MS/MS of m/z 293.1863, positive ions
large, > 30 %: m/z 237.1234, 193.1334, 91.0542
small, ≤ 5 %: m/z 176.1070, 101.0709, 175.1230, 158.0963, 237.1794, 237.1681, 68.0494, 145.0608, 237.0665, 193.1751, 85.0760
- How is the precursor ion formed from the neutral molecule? [M+H]+
- Which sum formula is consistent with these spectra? C16H24N2O3
- What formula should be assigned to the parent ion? C16H25N2O3+
- Annotate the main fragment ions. 237.1234 C12H17N2O3+, 193.1334 C11H17N2O+, 91.0542 C7H7+
- Which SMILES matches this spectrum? CC(C)(C)OC(=O)N1CC(O)C(NCc2ccccc2)C1
- Instrument: Orbitrap ID-X
- Energy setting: NCE 15%
